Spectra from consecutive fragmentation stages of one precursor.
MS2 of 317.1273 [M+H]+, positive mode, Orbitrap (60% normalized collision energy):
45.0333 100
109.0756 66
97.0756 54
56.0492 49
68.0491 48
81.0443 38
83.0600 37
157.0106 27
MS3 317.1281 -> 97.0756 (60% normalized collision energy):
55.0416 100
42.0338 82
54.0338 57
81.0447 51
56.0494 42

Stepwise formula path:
C12H21N4O4S+ -(C7H12N2O4S)-> C5H9N2+
Q: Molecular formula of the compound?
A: C12H20N4O4S
Q: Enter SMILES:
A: COCC(=O)N1CCN(S(=O)(=O)c2c(C)cnn2C)CC1
Q: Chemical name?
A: 1-{4-[(1,4-dimethyl-1H-pyrazol-5-yl)sulfonyl]piperazin-1-yl}-2-methoxyethan-1-one
